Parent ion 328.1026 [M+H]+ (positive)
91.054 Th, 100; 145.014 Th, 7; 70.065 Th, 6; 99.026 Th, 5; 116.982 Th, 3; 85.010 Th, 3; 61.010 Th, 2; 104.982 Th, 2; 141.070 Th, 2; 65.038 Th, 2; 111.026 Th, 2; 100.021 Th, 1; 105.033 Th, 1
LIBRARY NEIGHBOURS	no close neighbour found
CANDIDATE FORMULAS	C10H22ClN5OS2 (-0.3 ppm), C15H16ClF2N3O (+1.0 ppm), C15H21NO3S2 (-2.9 ppm), C7H14F5N5O4 (-3.9 ppm), C18H15ClFN3 (+4.5 ppm); 30 CHNOPSFCl formulas within 5 ppm
FORMULA	C15H21NO3S2
FRAGMENTS	145.014 C6H9S2+, 116.982 C4H5S2+, 99.026 C5H7S+, 91.054 C7H7+, 85.010 C4H5S+, 70.065 C4H8N+
RDBE	6
SMILES	O=C(COCc1ccccc1)NCC1(O)CSCCSC1
INSTRUMENT	Orbitrap ID-X
COLLISION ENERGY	NCE 60
